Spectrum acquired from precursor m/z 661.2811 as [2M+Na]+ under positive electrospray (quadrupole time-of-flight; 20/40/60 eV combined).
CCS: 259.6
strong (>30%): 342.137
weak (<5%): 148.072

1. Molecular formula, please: C15H21N5OS
2. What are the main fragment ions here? 342.137 C15H21N5NaOS+
3. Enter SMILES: Cc1c(C(=O)N2CCC(c3nccs3)CC2)nnn1C(C)C
4. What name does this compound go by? 1-[5-methyl-1-(propan-2-yl)-1H-1,2,3-triazole-4-carbonyl]-4-(1,3-thiazol-2-yl)piperidine
